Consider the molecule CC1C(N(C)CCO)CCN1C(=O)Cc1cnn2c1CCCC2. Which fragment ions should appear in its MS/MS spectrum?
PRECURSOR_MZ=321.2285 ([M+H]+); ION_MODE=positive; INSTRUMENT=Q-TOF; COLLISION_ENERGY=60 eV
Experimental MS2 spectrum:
107.060	37%
108.082	54%
124.076	52%
135.055	23%
135.091	100%
195.055	4%
Ion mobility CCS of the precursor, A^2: 212.9
